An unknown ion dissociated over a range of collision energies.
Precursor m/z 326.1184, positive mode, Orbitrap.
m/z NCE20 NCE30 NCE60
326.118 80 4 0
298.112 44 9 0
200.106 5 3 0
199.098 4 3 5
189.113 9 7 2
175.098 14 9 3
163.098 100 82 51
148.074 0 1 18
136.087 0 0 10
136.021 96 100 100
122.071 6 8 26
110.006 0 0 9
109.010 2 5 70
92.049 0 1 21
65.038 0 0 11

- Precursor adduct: [M+H]+
- Which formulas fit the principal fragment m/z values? 175.098 C9H11N4+; 163.098 C8H11N4+; 148.074 C7H8N4+
- Candidate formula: C15H15N7S
- Give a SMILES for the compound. Cc1cc(NCc2cn(-c3cccs3)nn2)n2nc(C)cc2n1
